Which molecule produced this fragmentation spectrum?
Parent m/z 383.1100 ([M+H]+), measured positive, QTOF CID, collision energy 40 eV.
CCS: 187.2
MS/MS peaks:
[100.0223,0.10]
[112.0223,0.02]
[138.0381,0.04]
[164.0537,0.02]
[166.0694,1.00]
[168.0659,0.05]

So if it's [M+H]+, the molecule itself is 383.1100 - 1.0073 = 382.1027 Da.
Formula: C17H22N2O4S2, +1.6 ppm, RDBE 8 (one of 166 candidates at 10 ppm).
Which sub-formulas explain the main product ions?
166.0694 C9H12NS+, loss of C8H11NO4S
138.0381 C7H8NS+, loss of C10H15NO4S
100.0223 C4H6NS+, loss of C13H17NO4S
Portions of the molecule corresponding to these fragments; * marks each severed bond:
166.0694 *C1(c2nc(C)cs2)CCCC1
100.0223 *c1nc(C)cs1
Identification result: 3,4-dimethoxy-N-[1-(4-methyl-1,3-thiazol-2-yl)cyclopentyl]benzene-1-sulfonamide (C17H22N2O4S2) with SMILES COc1ccc(S(=O)(=O)NC2(c3nc(C)cs3)CCCC2)cc1OC.
